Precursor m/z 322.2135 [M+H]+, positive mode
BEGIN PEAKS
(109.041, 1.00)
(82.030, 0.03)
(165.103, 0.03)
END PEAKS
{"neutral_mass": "321.2052", "formula": "C17H27N3O3", "fragments": "109.041 C5H5N2O+; 82.030 C4H4NO+", "groups": "ester, amide, methoxy, pyrazole", "smiles": "COC(=O)C1CCCCC1NC(=O)c1cnn(CC(C)C)c1C", "name": "methyl 2-[5-methyl-1-(2-methylpropyl)-1H-pyrazole-4-amido]cyclohexane-1-carboxylate", "instrument": "Bruker timsTOF Pro 2", "collision_energy": "60 eV", "ccs": "181.5"}
